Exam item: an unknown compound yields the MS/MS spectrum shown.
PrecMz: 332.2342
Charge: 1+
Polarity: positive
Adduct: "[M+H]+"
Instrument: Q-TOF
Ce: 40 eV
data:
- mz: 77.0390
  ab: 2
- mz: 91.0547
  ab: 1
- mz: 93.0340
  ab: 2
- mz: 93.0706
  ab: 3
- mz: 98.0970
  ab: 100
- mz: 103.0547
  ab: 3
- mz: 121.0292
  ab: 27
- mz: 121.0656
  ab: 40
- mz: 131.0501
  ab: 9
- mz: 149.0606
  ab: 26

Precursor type [M+H]+; M(neutral) = 332.2342 - 1.0073 = 331.2269 Da.
Accurate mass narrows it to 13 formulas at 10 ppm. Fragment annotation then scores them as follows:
C16H30FN3O3 -0.6 ppm, 96%
C12H29N9S +0.8 ppm, 99%
C19H29N3O2 +2.9 ppm, 100%
C14H30ClN7 +5.4 ppm, 97%
C12H26FN9O +7.5 ppm, 69%
Fragments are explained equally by C19H29N3O2 and C12H29N9S; identified formula C19H29N3O2 (+2.9 ppm, RDBE 7).
Product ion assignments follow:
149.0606 C9H9O2+, loss of C10H21N3
131.0501 C9H7O+, loss of C10H23N3O
121.0656 C8H9O+, loss of C11H21N3O
121.0292 C7H5O2+, loss of C12H25N3
98.0970 C6H12N+, loss of C13H18N2O2
Substructure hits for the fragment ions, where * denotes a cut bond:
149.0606 *C(=O)c1ccccc1OCC
121.0656 *c1ccccc1OCC
121.0292 *Oc1ccccc1C(*)=O
98.0970 *CC1CCNCC1
The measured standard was 1-(2-ethoxybenzoyl)-4-[(piperidin-4-yl)methyl]piperazine (C19H29N3O2), SMILES CCOc1ccccc1C(=O)N1CCN(CC2CCNCC2)CC1.
